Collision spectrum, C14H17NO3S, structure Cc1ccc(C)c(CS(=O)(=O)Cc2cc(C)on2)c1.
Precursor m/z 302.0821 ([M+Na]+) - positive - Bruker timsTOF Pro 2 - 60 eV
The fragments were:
big peaks	91.0546 / 103.0547 / 117.0709 / 119.0864
mid-size peaks	77.0388 / 78.0451 / 93.0703 / 104.0616 / 115.0552 / 128.9764
small peaks	65.0391 / 77.0362 / 77.0440 / 78.0486 / 79.0439 / 93.0740 / 104.0641 / 118.0699
CCS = 169.7
